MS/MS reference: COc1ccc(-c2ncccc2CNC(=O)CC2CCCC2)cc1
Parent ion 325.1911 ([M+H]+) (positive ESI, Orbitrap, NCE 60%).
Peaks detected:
[55.054,14]
[83.085,8]
[154.065,3]
[155.073,25]
[167.073,9]
[183.068,100]
[186.092,4]
[196.076,4]
[198.092,62]
[213.102,4]
[215.118,17]
